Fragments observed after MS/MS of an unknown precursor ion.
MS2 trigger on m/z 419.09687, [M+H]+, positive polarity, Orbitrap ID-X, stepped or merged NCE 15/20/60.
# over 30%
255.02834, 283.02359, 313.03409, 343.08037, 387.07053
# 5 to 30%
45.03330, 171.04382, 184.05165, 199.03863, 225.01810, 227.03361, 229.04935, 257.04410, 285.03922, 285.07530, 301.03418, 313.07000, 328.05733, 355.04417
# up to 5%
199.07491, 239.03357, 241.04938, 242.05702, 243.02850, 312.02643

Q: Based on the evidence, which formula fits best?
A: C20H18O10
Q: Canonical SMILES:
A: COC(=O)c1cc(OC)c2c(c1-c1c(C(=O)OC)cc(OC)c3c1OCO3)OCO2
Q: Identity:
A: Bifendate
